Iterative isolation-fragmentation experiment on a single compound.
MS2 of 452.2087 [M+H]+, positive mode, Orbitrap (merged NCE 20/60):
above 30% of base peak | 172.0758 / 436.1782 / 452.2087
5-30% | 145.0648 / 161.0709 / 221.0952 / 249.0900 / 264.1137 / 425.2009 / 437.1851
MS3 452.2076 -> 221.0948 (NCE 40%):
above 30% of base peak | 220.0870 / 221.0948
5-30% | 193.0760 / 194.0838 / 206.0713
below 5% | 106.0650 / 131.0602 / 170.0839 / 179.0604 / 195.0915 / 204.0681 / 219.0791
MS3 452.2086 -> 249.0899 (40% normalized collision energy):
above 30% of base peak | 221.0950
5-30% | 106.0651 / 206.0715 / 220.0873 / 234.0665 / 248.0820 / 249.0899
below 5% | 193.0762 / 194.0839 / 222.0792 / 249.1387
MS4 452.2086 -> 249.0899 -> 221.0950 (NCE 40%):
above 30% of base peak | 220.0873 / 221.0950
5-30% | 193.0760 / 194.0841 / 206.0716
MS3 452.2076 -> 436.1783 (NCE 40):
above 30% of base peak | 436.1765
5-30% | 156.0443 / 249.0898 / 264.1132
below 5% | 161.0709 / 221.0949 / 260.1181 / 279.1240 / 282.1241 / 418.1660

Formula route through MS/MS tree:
C27H26N5O2+ -(C13H15N2O2)-> C14H11N3+
C27H26N5O2+ -(CH4)-> C26H22N5O2+
Anyone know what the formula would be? C27H25N5O2
Structure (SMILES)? c1(C)ccc(NC(=O)c2cccc(C(C)(C)C#N)c2)cc1Nc1ncnc2cc(OC)ccc12
